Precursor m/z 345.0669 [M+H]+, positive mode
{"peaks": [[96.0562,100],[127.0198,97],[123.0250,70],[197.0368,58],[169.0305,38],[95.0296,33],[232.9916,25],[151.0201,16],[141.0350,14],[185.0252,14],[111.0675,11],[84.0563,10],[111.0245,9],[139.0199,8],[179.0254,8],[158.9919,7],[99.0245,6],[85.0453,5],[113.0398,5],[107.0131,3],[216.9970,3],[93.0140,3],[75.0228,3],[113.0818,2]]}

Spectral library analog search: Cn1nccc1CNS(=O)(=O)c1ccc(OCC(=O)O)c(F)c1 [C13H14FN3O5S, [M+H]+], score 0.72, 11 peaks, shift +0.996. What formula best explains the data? C12H13FN4O5S. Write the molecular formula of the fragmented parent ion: C12H14FN4O5S+. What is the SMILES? Cn1ncnc1CNS(=O)(=O)c1ccc(OCC(=O)O)c(F)c1. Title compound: 2-(2-fluoro-4-{[(1-methyl-1H-1,2,4-triazol-5-yl)methyl]sulfamoyl}phenoxy)acetic acid. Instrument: Bruker timsTOF Pro 2. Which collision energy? 40 eV. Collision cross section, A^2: 177.2.
